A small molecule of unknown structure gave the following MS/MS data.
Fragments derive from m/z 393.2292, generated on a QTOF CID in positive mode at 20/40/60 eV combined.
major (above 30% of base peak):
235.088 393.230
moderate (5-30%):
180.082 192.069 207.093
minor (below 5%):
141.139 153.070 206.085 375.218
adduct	[M+H]+
neutral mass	392.2212
formula	C23H28N4O2
rdbe	12
groups	amide, alcohol, tertiary amine, benzene ring, piperazine, imidazole
smiles	Cc1cccc(-n2cnc3cc(C(=O)N4CCN(CC(C)(C)O)CC4)ccc32)c1
name	2-methyl-1-{4-[1-(3-methylphenyl)-1H-1,3-benzodiazole-5-carbonyl]piperazin-1-yl}propan-2-ol
